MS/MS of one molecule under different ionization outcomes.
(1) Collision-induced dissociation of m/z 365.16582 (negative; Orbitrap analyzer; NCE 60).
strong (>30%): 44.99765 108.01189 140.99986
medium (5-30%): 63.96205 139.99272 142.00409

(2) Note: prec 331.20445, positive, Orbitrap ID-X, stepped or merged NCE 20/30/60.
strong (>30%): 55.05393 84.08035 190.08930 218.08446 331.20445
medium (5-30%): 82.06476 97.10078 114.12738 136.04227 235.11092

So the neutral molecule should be 330.1964 from 365.16582 as [M+Cl]-; 330.1972 from 331.20445 as [M+H]+.
Question: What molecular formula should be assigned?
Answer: C16H30N2O3S
Question: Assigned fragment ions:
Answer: from the [M+H]+ precursor, 218.08446 C9H16NO3S+, 190.08930 C8H16NO2S+, 136.04227 C4H10NO2S+, 84.08035 C5H10N+, 55.05393 C4H7+
Question: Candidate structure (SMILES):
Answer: O=C(NC1CCCCC1C)C1CCN(S(=O)(=O)CCC)CC1
